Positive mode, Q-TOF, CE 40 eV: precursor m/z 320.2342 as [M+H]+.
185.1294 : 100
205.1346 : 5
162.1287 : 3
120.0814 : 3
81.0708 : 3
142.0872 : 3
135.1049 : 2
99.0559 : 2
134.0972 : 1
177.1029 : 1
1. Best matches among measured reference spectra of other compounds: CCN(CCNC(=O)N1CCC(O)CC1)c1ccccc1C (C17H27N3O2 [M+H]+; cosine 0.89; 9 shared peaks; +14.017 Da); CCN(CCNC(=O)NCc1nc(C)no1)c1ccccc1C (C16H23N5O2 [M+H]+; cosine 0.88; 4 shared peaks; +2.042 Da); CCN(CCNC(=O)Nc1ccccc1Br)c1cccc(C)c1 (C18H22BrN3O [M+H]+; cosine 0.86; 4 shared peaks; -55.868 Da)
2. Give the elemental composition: C18H29N3O2
3. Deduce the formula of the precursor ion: C18H30N3O2+
4. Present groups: alcohol; aniline nitrogen; urea; benzene ring; pyrrolidine
5. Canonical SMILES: CCN(CCNC(=O)N1CC(C)C(CO)C1)c1ccccc1C
